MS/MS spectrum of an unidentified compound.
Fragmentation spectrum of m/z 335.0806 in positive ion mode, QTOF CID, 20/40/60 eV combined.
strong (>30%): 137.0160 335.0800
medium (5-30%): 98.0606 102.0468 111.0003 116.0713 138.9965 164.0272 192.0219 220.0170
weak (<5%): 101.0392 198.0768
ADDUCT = [M+H]+
FORMULA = C16H15ClN2O4
NAME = 1-{2-[2-(4-chlorophenyl)-1,3-oxazol-4-yl]acetyl}pyrrolidine-3-carboxylic acid
SMILES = C1CC(C(=O)O)CN1C(=O)Cc1coc(-c2ccc(Cl)cc2)n1
